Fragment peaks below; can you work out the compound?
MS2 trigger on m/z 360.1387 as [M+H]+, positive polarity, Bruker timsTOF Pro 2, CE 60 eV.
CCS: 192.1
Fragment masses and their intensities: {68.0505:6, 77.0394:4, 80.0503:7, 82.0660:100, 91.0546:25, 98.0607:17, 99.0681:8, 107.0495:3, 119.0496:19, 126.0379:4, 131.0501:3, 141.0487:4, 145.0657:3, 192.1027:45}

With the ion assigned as [M+H]+, the free molecule has mass 360.1387 - 1.0073 = 359.1314.
Accurate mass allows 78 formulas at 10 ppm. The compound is C18H21N3O3S (+3.0 ppm, 10 rings plus double bonds).
Subformula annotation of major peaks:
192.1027 C11H14NO2+, loss of C7H8N2OS
119.0496 C8H7O+, loss of C10H15N3O2S
98.0607 C5H8NO+, loss of C13H14N2O2S
91.0546 C7H7+, loss of C11H15N3O3S
82.0660 C5H8N+, loss of C13H14N2O3S
Structure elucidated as O=C(CN1CC(O)C(Oc2ccccc2)C1)Nc1nc2c(s1)CCC2; its formula is C18H21N3O3S.
